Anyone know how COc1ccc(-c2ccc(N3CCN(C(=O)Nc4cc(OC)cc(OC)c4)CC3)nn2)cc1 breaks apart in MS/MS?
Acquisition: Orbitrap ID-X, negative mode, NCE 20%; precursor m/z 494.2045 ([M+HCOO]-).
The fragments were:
strong (>30%): 448.1981 269.1397 152.0708
weak (<5%): 44.9976
